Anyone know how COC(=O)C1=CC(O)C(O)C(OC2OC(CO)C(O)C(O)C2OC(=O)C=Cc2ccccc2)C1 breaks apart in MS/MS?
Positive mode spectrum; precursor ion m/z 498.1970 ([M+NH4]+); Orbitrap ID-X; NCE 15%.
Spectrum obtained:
mz = { 131.049, 149.060, 275.092, 293.102 };
I = { 23, 3, 3, 100 };
ion = ["C9H7O+", "C9H9O2+", "C15H15O5+", "C15H17O6+"]
